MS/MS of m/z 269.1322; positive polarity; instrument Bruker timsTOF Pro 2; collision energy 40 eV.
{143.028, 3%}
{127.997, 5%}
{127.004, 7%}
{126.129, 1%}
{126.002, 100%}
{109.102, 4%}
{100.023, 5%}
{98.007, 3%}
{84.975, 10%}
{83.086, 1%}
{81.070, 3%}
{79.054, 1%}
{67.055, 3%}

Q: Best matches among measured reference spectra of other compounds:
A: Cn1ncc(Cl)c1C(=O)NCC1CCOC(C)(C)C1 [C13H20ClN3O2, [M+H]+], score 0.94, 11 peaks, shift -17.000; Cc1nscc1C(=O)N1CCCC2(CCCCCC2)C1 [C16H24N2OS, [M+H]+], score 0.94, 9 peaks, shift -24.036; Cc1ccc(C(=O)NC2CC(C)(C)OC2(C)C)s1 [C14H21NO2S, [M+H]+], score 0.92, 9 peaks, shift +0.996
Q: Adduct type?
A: [M+H]+
Q: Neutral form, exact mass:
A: 268.1245
Q: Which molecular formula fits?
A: C13H20N2O2S
Q: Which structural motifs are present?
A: amide
Q: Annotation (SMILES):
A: s1cc(C(=O)NCC2CCOC2C(C)C)c(C)n1
